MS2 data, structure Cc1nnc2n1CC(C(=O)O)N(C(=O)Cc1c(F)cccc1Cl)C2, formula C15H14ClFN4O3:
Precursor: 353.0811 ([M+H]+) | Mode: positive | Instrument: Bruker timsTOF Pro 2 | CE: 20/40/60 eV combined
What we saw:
84.0563 5
96.0565 29
107.0298 5
139.0983 61
143.0063 100
183.0882 21
309.0921 8
335.0714 8
353.0824 40
Collision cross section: 176.9
